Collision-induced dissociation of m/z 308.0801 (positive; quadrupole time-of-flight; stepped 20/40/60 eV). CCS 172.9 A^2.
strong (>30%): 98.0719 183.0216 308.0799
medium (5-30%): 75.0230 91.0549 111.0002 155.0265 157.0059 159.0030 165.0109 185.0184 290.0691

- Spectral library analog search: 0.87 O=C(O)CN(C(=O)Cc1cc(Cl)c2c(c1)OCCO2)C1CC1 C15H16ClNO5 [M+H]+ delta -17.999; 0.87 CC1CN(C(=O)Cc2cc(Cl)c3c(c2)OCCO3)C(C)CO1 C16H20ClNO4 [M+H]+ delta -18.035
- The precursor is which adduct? [M+H]+
- Composition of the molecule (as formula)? C14H14ClN3O3
- Annotated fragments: 290.0691 C14H13ClN3O2+, 183.0216 C9H8ClO2+, 165.0109 C9H6ClO+, 157.0059 C7H6ClO2+, 155.0265 C8H8ClO+, 98.0719 C4H8N3+, 91.0549 C7H7+, 75.0230 C6H3+
- Key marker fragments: 91.0549 = benzyl/tropylium
- Annotated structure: Cn1ccc(NC(=O)Cc2cc(Cl)c3c(c2)OCCO3)n1
